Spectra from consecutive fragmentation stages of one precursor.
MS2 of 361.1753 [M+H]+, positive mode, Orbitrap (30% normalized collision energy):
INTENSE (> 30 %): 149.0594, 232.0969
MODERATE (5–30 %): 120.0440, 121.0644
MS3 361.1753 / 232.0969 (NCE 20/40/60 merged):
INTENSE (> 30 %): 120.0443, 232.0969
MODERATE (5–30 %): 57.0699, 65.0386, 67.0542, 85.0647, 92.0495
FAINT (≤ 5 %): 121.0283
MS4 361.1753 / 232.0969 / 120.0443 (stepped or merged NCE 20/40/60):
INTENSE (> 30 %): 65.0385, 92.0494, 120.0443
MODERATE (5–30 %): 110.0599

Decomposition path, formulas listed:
C19H25N2O5+, minus C6H11NO2 gives C13H14NO3+, minus C6H8O2 gives C7H6NO+
Formula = C19H24N2O5
Smiles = O=C(O)C1CCN(C(=O)c2ccc(NC(=O)C3CCCOC3)cc2)CC1
Name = 1-[4-(oxane-3-amido)benzoyl]piperidine-4-carboxylic acid
